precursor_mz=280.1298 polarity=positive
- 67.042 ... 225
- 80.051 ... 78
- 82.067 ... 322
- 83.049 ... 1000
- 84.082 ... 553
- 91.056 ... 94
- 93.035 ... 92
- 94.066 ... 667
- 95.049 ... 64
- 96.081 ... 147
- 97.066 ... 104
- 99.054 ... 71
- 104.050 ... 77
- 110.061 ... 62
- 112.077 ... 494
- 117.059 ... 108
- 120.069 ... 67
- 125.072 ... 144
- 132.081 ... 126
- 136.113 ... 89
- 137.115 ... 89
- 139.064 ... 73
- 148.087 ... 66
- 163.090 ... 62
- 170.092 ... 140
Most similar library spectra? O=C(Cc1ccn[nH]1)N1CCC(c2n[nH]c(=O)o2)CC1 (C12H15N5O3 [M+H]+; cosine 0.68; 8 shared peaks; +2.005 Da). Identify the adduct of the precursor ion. [M+H]+. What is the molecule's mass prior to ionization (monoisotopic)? 279.1219. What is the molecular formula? C13H17N3O4. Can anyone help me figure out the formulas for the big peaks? 112.077 C6H10NO+; 94.066 C6H8N+; 84.082 C5H10N+; 83.049 C5H7O+; 82.067 C5H8N+. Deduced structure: O=C(C1C2COCC21)N1CCC(c2n[nH]c(=O)o2)CC1. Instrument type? Bruker timsTOF Pro 2. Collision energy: 60 eV. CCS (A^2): 165.6.
